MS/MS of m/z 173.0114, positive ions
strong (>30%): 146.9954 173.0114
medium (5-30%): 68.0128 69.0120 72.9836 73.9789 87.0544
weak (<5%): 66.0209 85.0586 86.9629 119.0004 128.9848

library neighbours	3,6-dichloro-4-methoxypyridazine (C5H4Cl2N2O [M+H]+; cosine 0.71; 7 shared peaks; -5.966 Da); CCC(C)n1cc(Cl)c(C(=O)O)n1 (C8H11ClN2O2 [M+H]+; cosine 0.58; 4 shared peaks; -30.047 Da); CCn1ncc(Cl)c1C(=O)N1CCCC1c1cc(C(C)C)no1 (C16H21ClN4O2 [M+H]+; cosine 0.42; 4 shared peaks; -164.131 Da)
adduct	[M+H]+
candidate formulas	C6H5ClN2O2 (+1.0 ppm), C5H5N2O3P (+2.0 ppm)
formula	C6H5ClN2O2
precursor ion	C6H6ClN2O2+
fragments	146.9954 C4H4ClN2O2+; 119.0004 C3H4ClN2O+
neutral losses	C2H2 (acetylene) to 146.9954
rdbe	5
class	Ethers
groups	aryl chloride
smiles	Clc1cc2c(nn1)OCCO2
name	3-Chloro-6,7-dihydro-[1,4]dioxino[2,3-c]pyridazine
instrument	Orbitrap ID-X
collision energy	NCE 20/45/60 merged
